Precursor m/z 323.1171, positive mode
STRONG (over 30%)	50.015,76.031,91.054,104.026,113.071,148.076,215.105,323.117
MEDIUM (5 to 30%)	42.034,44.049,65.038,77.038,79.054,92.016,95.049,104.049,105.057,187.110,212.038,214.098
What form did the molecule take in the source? [M+H]+
How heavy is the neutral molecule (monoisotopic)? 322.1100
Which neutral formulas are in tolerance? C14H18N4O3S (-0.4 ppm), C11H22ClF3N2OS (+1.5 ppm), C15H19N2O4P (+4.9 ppm); 29 CHNOPSFCl formulas within 5 ppm
Neutral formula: C14H18N4O3S
Name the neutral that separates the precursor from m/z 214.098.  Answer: C2H7NO2S
Which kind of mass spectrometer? Orbitrap ID-X, MSn scans merged into one pseudo-MS2
Collision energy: merged NCE 20/40/45/60
